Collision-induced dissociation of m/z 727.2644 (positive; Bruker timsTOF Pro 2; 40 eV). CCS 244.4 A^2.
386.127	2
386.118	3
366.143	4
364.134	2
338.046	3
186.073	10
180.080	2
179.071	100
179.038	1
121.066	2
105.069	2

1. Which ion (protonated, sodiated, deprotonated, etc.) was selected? [2M+H]+
2. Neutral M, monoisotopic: 363.1282
3. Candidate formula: C19H19F2NO4
4. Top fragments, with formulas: 186.073 C9H10F2NO+
5. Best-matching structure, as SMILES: CC(NC(=O)C(C)c1c(F)cccc1F)c1ccc(OCC(=O)O)cc1
